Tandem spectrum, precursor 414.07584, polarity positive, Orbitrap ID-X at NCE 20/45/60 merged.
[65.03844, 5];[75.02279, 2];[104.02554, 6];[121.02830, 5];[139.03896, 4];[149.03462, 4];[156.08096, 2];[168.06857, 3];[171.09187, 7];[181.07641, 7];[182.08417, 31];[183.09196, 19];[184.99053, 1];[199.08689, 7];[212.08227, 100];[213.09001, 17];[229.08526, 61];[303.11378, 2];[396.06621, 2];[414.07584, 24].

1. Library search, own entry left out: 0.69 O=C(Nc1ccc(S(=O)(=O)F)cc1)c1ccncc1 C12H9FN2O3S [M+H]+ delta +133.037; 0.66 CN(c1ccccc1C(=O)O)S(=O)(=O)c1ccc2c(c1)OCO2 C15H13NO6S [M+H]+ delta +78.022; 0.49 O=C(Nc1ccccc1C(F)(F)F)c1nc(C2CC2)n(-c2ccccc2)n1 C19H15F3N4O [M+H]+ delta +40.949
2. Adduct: [M+H]+
3. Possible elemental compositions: C19H12F5NO4 (-0.2 ppm), C19H15N3O6S (+1.0 ppm), C18H17ClFNO7 (+2.0 ppm), C13H18Cl2FN5O5 (+4.0 ppm), C9H13F6N7O3S (-4.6 ppm); 110 CHNOPSFCl formulas within 5 ppm
4. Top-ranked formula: C19H15N3O6S
5. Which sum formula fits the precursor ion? C19H16N3O6S+
6. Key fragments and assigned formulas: 212.08227 C12H10N3O+; 199.08689 C12H11N2O+; 183.09196 C12H11N2+; 181.07641 C12H9N2+; 171.09187 C11H11N2+; 149.03462 C7H5N2O2+; 121.02830 C7H5O2+; 104.02554 C7H4O+
7. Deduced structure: c1ccc(C(=O)O)cc1S(=O)(=O)Nc1cc(-c2cccnc2)c(C)cc1[N+](=O)[O-]
8. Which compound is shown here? Alofanib
